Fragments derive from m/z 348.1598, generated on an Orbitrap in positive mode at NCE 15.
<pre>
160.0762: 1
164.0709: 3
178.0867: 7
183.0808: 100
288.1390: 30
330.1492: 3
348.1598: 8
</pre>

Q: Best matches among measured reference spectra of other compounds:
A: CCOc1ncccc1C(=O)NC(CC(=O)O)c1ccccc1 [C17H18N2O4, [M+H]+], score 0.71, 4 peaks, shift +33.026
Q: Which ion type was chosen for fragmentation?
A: [M+H]+
Q: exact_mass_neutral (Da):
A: 347.1521
Q: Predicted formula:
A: C22H21NO3
Q: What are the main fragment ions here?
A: 288.1390 C20H18NO+, 183.0808 C13H11O+, 178.0867 C10H12NO2+, 164.0709 C9H10NO2+
Q: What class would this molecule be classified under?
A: Benzenoids > Benzene and substituted derivatives > Phenylmethylamines
Q: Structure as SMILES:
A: C(Cc1ccc(NCc2cccc(Oc3ccccc3)c2)cc1)C(=O)O
